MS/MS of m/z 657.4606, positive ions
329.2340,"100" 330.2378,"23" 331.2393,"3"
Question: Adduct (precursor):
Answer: [2M+H]+
Question: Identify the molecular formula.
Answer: C19H28N4O
Question: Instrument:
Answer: Bruker timsTOF Pro 2
Question: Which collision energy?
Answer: 20 eV
Question: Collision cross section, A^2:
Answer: 268.2
